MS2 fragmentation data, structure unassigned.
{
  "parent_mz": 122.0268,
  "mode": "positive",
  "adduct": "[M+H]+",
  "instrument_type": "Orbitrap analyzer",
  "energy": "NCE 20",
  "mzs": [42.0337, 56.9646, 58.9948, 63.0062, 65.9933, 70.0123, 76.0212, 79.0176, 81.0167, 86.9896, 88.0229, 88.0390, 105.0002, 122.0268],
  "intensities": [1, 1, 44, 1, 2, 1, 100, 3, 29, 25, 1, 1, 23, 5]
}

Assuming [M+H]+, what neutral mass results? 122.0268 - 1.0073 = 121.0195 Da.
Single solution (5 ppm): C3H7NO2S, -1.9 ppm, RDBE 1.
Identify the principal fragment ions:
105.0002 C3H5O2S+, loss of ammonia (H3N)
86.9896 C3H3OS+, loss of H5NO
76.0212 C2H6NS+, loss of formic acid (or H2O + CO) (CH2O2)
58.9948 C2H3S+, loss of CH5NO2
Fragmentation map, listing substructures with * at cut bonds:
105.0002 *C(CS)C(=O)O
86.9896 *C(=O)C(*)CS
76.0212 *C(N)CS
Chemotaxonomic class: Organic acids and derivatives > Carboxylic acids and derivatives > Amino acids, peptides, and analogues
Annotated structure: L-cysteine (C3H7NO2S), NC(CS)C(=O)O
